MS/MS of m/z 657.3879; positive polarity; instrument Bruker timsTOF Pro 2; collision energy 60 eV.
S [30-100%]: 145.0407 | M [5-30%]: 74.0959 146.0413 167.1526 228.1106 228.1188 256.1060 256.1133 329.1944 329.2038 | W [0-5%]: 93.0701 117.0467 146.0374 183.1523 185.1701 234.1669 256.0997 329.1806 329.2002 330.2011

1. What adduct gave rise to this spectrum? [2M+H]+
2. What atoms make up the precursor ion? C36H49N8O4+
3. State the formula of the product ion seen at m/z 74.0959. C4H12N+
4. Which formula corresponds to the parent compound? C18H24N4O2
5. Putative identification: 1-(1H-indazole-4-carbonyl)-N-methyl-N-(propan-2-yl)piperidine-4-carboxamide
6. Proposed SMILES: CC(C)N(C)C(=O)C1CCN(C(=O)c2cccc3[nH]ncc23)CC1
